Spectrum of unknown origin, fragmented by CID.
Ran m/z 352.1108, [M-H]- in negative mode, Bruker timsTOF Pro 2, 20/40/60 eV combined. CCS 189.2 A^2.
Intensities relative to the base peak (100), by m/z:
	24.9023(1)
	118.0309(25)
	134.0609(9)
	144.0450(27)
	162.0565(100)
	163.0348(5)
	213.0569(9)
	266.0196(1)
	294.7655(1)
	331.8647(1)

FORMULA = C19H16FN3O3
SMILES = CC1Oc2ccccc2N(CC(=O)NCc2cc(C#N)ccc2F)C1=O
NAME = N-[(5-cyano-2-fluorophenyl)methyl]-2-(2-methyl-3-oxo-3,4-dihydro-2H-1,4-benzoxazin-4-yl)acetamide
